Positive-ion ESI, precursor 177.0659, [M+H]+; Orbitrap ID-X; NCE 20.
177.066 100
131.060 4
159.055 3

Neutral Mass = 176.0586
Candidate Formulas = C9H8N2O2 (+0.3 ppm)
Formula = C9H8N2O2
Rdbe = 7
Smiles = Cc1nc2c(C(=O)O)cccc2[nH]1
